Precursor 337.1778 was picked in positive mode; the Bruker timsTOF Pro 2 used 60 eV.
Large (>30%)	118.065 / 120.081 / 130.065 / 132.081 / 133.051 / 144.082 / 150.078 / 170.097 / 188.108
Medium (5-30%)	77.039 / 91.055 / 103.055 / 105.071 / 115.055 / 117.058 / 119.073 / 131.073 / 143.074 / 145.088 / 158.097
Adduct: [M+H]+
Formula: C18H20N6O
Smiles: CC(Nc1ncnc2c1cnn2C)c1cccc(N2CCCC2=O)c1
